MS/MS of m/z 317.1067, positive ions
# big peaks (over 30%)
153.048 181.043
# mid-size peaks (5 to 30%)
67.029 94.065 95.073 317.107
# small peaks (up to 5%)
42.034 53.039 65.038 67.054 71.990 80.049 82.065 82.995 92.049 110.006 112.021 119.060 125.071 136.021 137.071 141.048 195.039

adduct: [M+H]+
formula: C15H16N4O2S
rdbe: 10
groups: amide; phenol; thioether; benzene ring; pyrimidine
smiles: Cc1cc(C)nc(SCC(=O)NN=Cc2cccc(O)c2)n1
name: 2-[(4,6-dimethyl-2-pyrimidinyl)sulfanyl]-N'-(3-hydroxybenzylidene)acetohydrazide
instrument: Orbitrap ID-X, MSn scans merged into one pseudo-MS2
collision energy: stepped or merged NCE 20/30/40/60
